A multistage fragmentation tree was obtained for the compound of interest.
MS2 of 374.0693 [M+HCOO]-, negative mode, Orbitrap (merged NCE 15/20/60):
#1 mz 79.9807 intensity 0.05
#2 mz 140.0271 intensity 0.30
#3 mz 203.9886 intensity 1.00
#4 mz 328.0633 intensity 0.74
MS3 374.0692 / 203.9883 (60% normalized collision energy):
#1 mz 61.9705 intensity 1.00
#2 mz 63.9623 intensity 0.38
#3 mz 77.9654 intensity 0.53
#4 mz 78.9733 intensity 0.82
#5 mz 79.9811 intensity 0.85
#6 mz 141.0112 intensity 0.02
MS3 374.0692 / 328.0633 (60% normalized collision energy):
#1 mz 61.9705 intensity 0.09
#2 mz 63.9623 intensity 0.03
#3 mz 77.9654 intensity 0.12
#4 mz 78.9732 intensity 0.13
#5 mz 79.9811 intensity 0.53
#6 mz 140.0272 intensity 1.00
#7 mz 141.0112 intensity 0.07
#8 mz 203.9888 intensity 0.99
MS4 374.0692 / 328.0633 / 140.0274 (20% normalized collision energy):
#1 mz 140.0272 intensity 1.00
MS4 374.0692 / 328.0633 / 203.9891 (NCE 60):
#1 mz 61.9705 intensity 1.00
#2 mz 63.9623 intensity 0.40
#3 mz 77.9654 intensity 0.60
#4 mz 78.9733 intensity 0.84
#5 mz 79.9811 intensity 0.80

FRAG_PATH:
C13H17ClN5O4S-, minus C6H10N4O2 gives C7H7ClNO2S-
C13H17ClN5O4S-, minus CH2O2 gives C12H15ClN5O2S-, minus C5H8N4 gives C7H7ClNO2S-
Q: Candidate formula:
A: C12H16ClN5O2S
Q: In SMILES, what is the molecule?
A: Cc1cc(S(=O)(=O)NCc2nc(N(C)C)n[nH]2)ccc1Cl
